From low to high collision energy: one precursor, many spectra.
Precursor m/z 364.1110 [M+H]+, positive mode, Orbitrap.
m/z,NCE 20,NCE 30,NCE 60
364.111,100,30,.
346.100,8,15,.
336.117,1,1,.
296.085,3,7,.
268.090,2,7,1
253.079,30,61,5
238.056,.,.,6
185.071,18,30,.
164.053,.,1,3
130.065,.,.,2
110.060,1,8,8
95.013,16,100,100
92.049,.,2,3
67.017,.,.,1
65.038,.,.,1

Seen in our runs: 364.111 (C20H18N3O2S+) tops the low-energy scan, 95.013 (C5H3O2+) tops the high-energy scan.
Q: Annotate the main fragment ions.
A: 346.100 C20H16N3OS+; 253.079 C15H13N2S+; 185.071 C11H9N2O+; 95.013 C5H3O2+
Q: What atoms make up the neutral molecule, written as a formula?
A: C20H17N3O2S
Q: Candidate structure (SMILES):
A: CCc1ccc2nc(N(Cc3ccccn3)C(=O)c3ccco3)sc2c1
